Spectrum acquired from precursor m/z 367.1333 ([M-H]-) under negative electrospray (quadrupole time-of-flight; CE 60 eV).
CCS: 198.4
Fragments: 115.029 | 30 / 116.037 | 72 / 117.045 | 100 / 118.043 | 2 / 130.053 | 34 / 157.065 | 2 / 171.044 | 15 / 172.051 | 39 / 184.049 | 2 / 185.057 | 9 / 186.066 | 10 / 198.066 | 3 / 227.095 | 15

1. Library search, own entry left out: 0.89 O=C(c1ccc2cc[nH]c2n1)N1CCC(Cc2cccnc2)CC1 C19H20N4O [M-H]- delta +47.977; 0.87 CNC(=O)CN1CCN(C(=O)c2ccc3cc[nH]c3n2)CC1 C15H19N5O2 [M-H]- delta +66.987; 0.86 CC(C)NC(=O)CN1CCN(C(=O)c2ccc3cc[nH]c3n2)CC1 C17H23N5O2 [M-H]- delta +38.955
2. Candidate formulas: C20H21ClN4O (+0.5 ppm), C10H22ClFN10S (-4.5 ppm), C15H27ClFN2O3P (-7.1 ppm); 99 CHNOPSFCl formulas within 10 ppm
3. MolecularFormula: C20H21ClN4O
4. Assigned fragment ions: 227.095 C12H11N4O-; 198.066 C11H8N3O-; 186.066 C10H8N3O-; 172.051 C9H6N3O-; 117.045 C7H5N2-; 116.037 C7H4N2-; 115.029 C7H3N2-
5. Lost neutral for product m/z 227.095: C8H9Cl
6. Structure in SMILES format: CC(c1ccc(Cl)cc1)N1CCN(C(=O)c2ccc3cc[nH]c3n2)CC1
